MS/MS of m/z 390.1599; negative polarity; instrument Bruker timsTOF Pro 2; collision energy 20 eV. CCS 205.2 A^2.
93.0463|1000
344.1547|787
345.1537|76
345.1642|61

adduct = [M+HCOO]-
formula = C17H23N5OS
fragments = 345.1642 C17H23N5OS-; 344.1547 C17H22N5OS-; 93.0463 C5H5N2-
smiles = Cc1nc(CN2CCC(CNC(=O)Nc3cccnc3)CC2)cs1
name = 3-({1-[(2-methyl-1,3-thiazol-4-yl)methyl]piperidin-4-yl}methyl)-1-(pyridin-3-yl)urea
